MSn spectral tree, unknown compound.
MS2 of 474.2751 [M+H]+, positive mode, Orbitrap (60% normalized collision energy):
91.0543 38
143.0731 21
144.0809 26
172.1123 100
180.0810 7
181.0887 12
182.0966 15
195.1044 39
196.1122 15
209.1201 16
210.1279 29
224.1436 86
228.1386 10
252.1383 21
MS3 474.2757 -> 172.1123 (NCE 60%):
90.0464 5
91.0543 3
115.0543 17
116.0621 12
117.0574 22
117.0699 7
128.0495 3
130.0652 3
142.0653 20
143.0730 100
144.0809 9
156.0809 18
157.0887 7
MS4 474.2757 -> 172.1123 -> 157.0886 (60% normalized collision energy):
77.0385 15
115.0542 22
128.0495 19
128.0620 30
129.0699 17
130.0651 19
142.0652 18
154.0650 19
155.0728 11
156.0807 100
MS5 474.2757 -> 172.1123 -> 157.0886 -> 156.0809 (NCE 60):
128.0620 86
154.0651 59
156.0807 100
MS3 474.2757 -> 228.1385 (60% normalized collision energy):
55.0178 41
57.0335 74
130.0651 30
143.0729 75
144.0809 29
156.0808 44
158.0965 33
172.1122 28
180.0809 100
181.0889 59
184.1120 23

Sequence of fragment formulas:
C29H36N3O3+ -(C17H22N2O3)-> C12H14N+ -(CH3)-> C11H11N+ -(H)-> C11H10N+
C29H36N3O3+ -(C14H18N2O2)-> C15H18NO+
Question: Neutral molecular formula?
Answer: C29H35N3O3
Question: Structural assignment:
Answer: CCc1cccc2c3c([nH]c12)C(CC)(CC(=O)NCC1CC(=O)N(Cc2ccccc2)C1)OCC3
